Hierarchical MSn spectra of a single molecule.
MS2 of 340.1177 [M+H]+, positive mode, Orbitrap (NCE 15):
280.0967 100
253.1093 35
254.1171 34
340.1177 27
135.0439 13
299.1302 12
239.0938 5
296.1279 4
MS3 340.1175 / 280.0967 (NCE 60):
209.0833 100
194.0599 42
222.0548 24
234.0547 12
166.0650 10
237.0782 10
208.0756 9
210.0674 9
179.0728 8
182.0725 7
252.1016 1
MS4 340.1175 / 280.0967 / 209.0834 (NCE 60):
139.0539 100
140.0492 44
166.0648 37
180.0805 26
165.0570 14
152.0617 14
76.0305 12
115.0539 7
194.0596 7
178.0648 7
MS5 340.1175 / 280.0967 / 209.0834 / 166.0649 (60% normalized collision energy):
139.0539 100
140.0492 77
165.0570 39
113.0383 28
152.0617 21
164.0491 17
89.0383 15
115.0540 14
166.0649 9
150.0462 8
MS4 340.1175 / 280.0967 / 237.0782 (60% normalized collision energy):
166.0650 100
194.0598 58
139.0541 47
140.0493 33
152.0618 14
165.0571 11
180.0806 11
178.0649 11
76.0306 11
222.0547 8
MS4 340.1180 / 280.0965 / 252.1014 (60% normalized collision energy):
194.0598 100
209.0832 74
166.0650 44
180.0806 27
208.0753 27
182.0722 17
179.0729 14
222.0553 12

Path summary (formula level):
C19H18NO5+, minus C2H4O2 gives C17H14NO3+, minus C2H3O gives C15H11NO2+
C19H18NO5+, minus C2H4O2 gives C17H14NO3+, minus CO gives C16H14NO2+
Question: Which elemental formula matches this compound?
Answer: C19H17NO5
Question: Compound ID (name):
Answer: mofezolac
Question: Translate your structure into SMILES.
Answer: COc1ccc(-c2noc(CC(=O)O)c2-c2ccc(OC)cc2)cc1
